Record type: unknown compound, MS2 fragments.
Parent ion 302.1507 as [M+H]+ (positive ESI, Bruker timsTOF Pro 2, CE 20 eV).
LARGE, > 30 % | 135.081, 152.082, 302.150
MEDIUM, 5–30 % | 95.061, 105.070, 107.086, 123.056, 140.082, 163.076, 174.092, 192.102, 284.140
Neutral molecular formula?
C16H19N3O3
Any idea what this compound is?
N-[(3-cyclopropyl-1,2,4-oxadiazol-5-yl)methyl]-2-(3,4-dimethylphenoxy)acetamide
Structural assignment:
Cc1ccc(OCC(=O)NCc2nc(C3CC3)no2)cc1C
